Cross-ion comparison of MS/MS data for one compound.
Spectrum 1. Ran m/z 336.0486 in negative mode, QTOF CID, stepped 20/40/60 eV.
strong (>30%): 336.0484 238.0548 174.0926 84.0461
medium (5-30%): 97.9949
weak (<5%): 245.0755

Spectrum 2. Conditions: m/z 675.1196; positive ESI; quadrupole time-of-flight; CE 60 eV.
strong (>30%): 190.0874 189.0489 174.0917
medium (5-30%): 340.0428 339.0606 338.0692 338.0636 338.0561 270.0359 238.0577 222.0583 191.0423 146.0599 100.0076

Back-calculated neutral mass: 337.0559 from 336.0486 as [M-H]-, 337.0562 from 675.1196 as [2M+H]+.
Q: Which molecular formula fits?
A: C14H15N3O3S2
Q: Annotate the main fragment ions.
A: from the [2M+H]+ precursor, 270.0359 C10H12N3O2S2+, 222.0583 C11H12NO2S+, 174.0917 C11H12NO+, 146.0599 C9H8NO+
Q: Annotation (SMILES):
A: O=C(NCc1ccc(S(=O)(=O)Nc2nccs2)cc1)C1CC1
